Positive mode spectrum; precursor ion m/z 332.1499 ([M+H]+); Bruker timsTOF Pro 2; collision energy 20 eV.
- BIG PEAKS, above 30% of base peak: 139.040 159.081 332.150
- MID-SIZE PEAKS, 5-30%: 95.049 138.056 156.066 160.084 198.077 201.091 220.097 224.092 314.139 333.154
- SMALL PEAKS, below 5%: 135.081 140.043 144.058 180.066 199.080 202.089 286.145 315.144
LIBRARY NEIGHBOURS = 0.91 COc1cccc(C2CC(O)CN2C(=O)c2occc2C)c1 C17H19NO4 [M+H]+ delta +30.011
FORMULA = C18H21NO5
FRAGMENTS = 198.077 C9H12NO4+; 159.081 C11H11O+; 139.040 C7H7O3+
SMILES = COc1cccc(C2CC(O)CN2C(=O)c2oc(CO)cc2C)c1
NAME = 1-[5-(hydroxymethyl)-3-methylfuran-2-carbonyl]-5-(3-methoxyphenyl)pyrrolidin-3-ol
